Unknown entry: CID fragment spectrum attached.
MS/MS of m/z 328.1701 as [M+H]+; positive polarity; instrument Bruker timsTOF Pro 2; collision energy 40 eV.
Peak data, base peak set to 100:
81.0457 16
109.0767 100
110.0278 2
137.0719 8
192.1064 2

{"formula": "C15H25N3O3S", "smiles": "CCn1ccc(CC(=O)N2CCS(=O)(=O)CC2C(C)(C)C)n1"}
